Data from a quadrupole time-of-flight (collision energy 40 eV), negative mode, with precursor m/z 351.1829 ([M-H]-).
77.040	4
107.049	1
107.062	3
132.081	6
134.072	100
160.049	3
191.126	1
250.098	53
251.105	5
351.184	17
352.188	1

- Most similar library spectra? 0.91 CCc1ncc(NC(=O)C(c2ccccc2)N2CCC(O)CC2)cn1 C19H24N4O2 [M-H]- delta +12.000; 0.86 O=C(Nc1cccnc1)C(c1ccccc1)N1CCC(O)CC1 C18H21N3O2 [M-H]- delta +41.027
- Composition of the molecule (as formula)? C20H24N4O2
- Can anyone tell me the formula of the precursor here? C20H23N4O2-
- Chemical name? N-(2-cyclopropylpyrimidin-5-yl)-2-(4-hydroxypiperidin-1-yl)-2-phenylacetamide
- Best-matching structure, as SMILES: O=C(Nc1cnc(C2CC2)nc1)C(c1ccccc1)N1CCC(O)CC1
